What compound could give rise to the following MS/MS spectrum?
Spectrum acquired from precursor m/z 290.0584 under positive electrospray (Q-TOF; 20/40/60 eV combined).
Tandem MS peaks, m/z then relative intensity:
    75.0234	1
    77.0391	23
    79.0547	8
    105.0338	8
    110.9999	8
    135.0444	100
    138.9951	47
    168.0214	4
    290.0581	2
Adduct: [M+H]+
Formula: C15H12ClNO3
Smiles: c12c(CNC(=O)c3ccccc3Cl)cccc1OCO2
Name: N-[(1,3-dioxaindan-4-yl)methyl]-2-chlorobenzamide
